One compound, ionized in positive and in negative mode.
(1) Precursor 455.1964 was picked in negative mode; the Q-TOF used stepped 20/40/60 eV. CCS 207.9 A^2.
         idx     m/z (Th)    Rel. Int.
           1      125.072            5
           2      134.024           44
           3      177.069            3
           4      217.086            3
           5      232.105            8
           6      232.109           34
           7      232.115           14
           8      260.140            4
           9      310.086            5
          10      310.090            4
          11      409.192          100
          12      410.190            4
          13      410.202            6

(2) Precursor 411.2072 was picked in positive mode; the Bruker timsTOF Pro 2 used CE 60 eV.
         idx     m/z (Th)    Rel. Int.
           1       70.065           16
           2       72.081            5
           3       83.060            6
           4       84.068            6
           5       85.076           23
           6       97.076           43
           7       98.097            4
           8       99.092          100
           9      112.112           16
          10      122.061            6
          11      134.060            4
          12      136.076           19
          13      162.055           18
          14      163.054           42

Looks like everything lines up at 410.1982 from 455.1964 as [M+HCOO]-; 410.1999 from 411.2072 as [M+H]+ neutral.
Anyone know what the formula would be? C19H30N4O4S. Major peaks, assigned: from the [M+HCOO]- precursor, 410.202 C19H30N4O4S-; 409.192 C19H29N4O4S-; 310.086 C13H16N3O4S-; 232.109 C12H14N3O2-; 134.024 C7H4NO2-. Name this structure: 2-[4-(azepane-1-sulfonyl)piperazin-1-yl]-N-(4-methoxyphenyl)acetamide. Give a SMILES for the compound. COc1ccc(NC(=O)CN2CCN(S(=O)(=O)N3CCCCCC3)CC2)cc1.
